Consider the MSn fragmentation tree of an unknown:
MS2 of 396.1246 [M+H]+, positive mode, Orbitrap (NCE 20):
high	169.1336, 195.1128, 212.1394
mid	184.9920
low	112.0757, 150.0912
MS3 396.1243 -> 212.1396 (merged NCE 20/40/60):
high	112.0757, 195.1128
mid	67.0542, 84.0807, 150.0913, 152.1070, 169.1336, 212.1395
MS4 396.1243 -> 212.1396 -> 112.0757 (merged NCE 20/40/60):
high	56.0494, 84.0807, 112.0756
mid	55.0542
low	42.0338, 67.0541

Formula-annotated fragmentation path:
C19H24Cl2N3O2+ -(C9H6Cl2)-> C10H18N3O2+ -(C4H8N2O)-> C6H10NO+
{"formula": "C19H23Cl2N3O2", "smiles": "O=C1CC(C2CCCCN2C(=O)NC2CCc3c2ccc(Cl)c3Cl)CN1"}
